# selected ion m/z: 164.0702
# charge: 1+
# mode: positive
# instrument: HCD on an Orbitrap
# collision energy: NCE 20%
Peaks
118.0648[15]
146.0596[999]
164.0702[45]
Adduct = [M+H]+
Formula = C9H9NO2
Fragments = 146.0596 C9H8NO+
Smiles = O=C(O)c1cccc2c1NCC2
